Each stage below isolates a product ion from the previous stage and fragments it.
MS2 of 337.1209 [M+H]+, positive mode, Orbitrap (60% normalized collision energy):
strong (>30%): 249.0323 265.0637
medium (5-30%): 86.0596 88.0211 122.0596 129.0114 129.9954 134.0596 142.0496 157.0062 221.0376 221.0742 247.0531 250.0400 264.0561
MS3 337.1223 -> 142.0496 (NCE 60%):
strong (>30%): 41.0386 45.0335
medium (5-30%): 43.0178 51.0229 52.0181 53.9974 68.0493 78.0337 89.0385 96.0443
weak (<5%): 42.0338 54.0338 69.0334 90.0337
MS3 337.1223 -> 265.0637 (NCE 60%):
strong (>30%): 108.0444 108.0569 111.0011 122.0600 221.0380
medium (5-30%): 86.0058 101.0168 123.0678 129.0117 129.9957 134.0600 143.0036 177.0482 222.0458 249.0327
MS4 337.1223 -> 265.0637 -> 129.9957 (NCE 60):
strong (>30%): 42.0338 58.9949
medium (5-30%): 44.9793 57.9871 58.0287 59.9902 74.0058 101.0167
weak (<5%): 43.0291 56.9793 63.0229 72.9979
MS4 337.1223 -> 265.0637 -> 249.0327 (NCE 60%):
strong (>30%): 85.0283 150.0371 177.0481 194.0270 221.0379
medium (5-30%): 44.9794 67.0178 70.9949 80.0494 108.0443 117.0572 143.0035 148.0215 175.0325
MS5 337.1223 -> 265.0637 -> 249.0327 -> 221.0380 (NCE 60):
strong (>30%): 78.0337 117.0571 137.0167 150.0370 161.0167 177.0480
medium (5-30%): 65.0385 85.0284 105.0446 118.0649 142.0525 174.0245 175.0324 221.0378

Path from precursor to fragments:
C16H21N2O4S+ -(C4H8O)-> C12H13N2O3S+ -(CH4)-> C11H9N2O3S+ -(CO)-> C10H9N2O2S+
Q: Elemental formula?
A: C16H20N2O4S
Q: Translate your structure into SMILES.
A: CCOC(=O)c1sc(=Nc2ccc(OC)cc2)n(CCO)c1C
